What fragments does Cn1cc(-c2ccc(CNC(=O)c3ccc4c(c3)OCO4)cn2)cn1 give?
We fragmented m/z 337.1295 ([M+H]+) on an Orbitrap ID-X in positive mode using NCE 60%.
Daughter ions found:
mz,intensity
65.0383,3
118.0648,2
121.0281,8
131.0602,3
139.0387,3
143.0602,10
145.0758,6
149.0231,100
172.0868,34
173.0949,2
